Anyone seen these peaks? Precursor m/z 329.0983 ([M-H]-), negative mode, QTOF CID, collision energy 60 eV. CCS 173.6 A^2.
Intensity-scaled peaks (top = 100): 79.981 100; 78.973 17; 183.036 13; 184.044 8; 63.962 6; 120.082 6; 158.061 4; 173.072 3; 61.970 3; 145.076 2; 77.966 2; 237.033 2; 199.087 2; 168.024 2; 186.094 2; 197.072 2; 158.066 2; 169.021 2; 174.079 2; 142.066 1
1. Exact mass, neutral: 330.1050
2. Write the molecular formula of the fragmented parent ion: C14H18FN2O4S-
3. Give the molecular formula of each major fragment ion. 184.044 C8H10NO2S-; 158.061 C10H8NO-; 120.082 C8H10N-; 79.981 H2NO2S-; 78.973 HNO2S-; 63.962 O2S-
4. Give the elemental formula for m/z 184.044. C8H10NO2S-
5. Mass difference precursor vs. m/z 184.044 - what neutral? C6H8FNO2
6. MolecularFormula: C14H19FN2O4S
7. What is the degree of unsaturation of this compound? 6
8. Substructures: amide; alcohol; sulfonamide; benzene ring; pyrrolidine
9. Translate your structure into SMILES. Cc1cc(S(N)(=O)=O)cc(C(=O)N2CC(F)CC2CO)c1C
10. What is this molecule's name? 3-[(2S,4S)-4-fluoro-2-(hydroxymethyl)pyrrolidine-1-carbonyl]-4,5-dimethylbenzene-1-sulfonamide
